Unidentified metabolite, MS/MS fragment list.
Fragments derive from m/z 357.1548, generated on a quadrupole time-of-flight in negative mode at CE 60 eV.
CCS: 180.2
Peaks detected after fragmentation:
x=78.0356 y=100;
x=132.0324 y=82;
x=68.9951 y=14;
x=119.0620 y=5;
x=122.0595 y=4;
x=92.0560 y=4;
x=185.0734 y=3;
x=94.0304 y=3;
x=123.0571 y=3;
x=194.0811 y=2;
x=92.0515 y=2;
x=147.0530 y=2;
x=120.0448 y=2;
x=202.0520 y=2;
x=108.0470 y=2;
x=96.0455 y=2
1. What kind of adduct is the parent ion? [M-H]-
2. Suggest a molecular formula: C16H21F3N4O2
3. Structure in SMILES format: CC(=O)N1CC(NC(=O)c2cnccc2N(C)C)CCC1C(F)(F)F
